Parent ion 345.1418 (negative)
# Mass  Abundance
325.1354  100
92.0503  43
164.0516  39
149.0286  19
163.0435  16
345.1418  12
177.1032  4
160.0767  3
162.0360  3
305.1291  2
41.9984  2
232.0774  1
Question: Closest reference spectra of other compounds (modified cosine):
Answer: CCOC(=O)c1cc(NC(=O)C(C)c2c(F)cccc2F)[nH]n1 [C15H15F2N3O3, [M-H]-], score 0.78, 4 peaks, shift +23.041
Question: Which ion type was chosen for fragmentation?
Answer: [M-H]-
Question: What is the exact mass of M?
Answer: 346.1493
Question: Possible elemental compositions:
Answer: C12H28FN2O4PS (-0.2 ppm), C19H20F2N2O2 (-0.6 ppm), C13H26Cl2F2N4 (-3.4 ppm); 33 CHNOPSFCl formulas within 5 ppm
Question: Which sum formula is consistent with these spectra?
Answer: C19H20F2N2O2
Question: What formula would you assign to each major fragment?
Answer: 325.1354 C19H18FN2O2-; 164.0516 C9H7FNO-; 163.0435 C9H6FNO-; 149.0286 C8H4FNO-; 92.0503 C6H6N-
Question: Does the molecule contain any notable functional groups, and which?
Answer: amide, benzene ring, aryl fluoride
Question: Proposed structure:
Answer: CC(C(=O)NC(C)(C)C(=O)Nc1ccccc1)c1c(F)cccc1F
Question: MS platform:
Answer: Orbitrap ID-X
Question: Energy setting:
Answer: merged NCE 15/20/60
